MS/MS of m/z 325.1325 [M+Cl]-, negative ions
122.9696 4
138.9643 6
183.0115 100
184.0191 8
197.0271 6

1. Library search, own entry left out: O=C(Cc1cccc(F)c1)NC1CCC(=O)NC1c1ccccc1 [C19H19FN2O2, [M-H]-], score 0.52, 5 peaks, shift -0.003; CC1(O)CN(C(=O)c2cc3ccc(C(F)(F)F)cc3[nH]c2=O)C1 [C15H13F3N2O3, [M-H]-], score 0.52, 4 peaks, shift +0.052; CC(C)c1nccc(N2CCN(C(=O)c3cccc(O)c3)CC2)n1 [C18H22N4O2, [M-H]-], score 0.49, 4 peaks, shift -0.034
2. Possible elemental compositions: C16H22N2O3 (+0.2 ppm), C9H22N8OS (-2.2 ppm), C11H23ClN6O (+3.1 ppm); 7 CHNOPSFCl formulas within 5 ppm
3. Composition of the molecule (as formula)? C16H22N2O3
4. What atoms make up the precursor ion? C16H22ClN2O3-
5. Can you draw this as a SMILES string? COc1cc(C)c(NC(=O)C2CCCC(=O)N2)c(C)c1C
6. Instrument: Orbitrap ID-X
7. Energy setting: NCE 60%
